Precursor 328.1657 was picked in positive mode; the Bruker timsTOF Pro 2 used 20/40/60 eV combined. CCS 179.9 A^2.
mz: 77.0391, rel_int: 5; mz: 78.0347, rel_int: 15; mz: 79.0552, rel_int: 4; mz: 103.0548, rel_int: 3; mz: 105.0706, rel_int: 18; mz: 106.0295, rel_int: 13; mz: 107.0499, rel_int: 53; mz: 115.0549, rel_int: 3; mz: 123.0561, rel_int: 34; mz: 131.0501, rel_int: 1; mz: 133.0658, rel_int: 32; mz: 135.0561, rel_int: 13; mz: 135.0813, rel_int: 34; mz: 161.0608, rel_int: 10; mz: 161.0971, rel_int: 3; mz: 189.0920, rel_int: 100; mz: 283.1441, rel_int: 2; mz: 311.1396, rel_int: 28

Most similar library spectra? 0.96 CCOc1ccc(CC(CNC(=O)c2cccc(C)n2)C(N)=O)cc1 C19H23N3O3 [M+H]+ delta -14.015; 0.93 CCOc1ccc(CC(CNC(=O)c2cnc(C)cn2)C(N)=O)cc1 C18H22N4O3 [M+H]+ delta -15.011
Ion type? [M+H]+
Molecular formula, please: C18H21N3O3
Anything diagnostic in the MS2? 107.0499 = hydroxybenzyl, 77.0391 = phenyl
Best-matching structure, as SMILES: CCOc1ccc(CC(CNC(=O)c2ccccn2)C(N)=O)cc1
